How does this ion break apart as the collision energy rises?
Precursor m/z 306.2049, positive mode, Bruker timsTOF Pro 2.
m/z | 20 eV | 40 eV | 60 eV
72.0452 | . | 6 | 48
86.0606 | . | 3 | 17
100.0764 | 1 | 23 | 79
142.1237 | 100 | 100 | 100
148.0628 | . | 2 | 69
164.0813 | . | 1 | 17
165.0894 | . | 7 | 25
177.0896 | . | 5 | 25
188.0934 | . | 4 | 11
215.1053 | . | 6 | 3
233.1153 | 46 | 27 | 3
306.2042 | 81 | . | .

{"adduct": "[M+H]+", "formula": "C14H23N7O", "smiles": "CCN(CC)C(=O)CCCNc1nc(N)c2cnn(C)c2n1"}
